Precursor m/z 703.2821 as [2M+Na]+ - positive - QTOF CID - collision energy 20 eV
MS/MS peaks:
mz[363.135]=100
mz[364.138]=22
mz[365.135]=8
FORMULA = C16H24N2O4S
